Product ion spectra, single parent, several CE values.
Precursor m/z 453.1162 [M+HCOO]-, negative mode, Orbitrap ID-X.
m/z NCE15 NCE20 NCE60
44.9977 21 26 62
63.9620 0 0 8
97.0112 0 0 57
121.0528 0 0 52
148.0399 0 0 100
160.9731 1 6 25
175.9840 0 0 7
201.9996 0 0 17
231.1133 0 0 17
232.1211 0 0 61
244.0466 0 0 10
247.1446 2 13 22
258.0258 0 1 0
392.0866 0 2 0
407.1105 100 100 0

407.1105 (C19H23N2O4S2-) is most intense at low collision energy but is overtaken by 148.0399 (C8H6NO2-) at high collision energy.
Question: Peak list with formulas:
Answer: 407.1105 C19H23N2O4S2-, 247.1446 C14H19N2O2-, 231.1133 C13H15N2O2-, 201.9996 C7H8NO2S2-, 160.9731 C5H5O2S2-, 148.0399 C8H6NO2-, 121.0528 C7H7NO-, 97.0112 C5H5S-
Question: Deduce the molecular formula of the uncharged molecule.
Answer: C19H24N2O4S2
Question: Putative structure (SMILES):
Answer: C(=O)(Nc1ccc(OC)c(C)c1)C1CCCN(S(=O)(=O)c2ccc(C)s2)C1
